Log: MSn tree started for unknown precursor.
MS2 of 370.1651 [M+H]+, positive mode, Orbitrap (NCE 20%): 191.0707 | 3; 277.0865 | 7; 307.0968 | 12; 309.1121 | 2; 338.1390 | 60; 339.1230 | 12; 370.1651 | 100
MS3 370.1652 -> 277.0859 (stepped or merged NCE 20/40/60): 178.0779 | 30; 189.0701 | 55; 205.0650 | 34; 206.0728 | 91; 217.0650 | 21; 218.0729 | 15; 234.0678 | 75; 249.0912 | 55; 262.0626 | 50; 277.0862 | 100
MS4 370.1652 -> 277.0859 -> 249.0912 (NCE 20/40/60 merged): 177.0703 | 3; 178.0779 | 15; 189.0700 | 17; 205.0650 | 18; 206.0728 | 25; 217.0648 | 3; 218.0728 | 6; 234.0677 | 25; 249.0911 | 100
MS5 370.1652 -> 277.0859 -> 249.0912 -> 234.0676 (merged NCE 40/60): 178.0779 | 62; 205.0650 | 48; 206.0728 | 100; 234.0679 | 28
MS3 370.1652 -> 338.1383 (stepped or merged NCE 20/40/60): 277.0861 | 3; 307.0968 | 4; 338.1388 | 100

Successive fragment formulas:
C21H24NO5+ -(C3H11NO2)-> C18H13O3+ -(CO)-> C17H13O2+ -(CH3)-> C16H10O2+
C21H24NO5+ -(CH4O)-> C20H20NO4+
Elemental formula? C21H23NO5. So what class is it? Benzazepines. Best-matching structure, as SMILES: COc1cc2c(cc1O)C1(OC)Cc3ccc4c(c3C1N(C)CC2)OCO4. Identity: Fumaritridine.
